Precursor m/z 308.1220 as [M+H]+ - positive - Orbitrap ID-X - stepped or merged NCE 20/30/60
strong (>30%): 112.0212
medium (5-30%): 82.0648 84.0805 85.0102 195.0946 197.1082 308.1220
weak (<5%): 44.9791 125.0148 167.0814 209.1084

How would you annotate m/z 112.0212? C5H6NS+. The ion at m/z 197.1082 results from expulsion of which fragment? C5H5NS. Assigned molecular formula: C15H18FN3OS. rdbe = 8. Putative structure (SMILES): Cc1ncsc1CN1CCC(COc2ccc(F)cn2)C1.
